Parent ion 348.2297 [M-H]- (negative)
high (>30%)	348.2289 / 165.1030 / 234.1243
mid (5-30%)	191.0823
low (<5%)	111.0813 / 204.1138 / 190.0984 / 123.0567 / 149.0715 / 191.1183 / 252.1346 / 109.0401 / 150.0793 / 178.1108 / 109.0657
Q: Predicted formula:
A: C19H31N3O3
Q: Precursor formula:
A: C19H30N3O3-
Q: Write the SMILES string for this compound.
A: Cc1nc(C(C)(C)C)[nH]c(=O)c1C(=O)NCCOC1CCCCC1C
Q: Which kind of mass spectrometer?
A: Bruker timsTOF Pro 2
Q: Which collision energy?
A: 40 eV
Q: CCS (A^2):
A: 192.9
